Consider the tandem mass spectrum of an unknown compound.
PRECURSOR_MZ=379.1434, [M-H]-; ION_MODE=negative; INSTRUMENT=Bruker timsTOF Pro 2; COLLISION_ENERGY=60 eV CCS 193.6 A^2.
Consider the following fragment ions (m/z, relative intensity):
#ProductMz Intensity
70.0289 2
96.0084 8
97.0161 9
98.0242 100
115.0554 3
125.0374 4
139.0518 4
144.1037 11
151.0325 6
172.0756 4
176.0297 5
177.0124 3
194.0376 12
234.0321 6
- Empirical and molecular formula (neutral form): C19H25ClN2O4
- Structure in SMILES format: CCC(CC)(CNC(=O)C1CC(=O)N(C)C1c1cccc(Cl)c1)C(=O)O
- So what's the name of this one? 2-({[2-(3-chlorophenyl)-1-methyl-5-oxopyrrolidin-3-yl]formamido}methyl)-2-ethylbutanoic acid
